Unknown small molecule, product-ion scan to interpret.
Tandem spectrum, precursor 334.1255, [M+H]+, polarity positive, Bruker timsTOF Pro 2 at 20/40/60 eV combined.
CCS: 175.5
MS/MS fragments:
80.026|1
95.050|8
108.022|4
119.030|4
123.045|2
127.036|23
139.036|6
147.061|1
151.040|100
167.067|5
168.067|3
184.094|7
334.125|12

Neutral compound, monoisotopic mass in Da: 333.1176. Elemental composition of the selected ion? C18H18F2NO3+. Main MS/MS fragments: 184.094 C10H12F2N+, 167.067 C10H9F2+, 151.040 C8H7O3+, 139.036 C8H5F2+, 127.036 C7H5F2+. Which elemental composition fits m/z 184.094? C10H12F2N+. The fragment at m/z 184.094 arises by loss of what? C8H6O3. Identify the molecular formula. C18H17F2NO3. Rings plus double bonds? 10. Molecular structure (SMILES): COc1ccc(C(=O)NCC2(c3ccc(F)cc3F)CC2)c(O)c1.
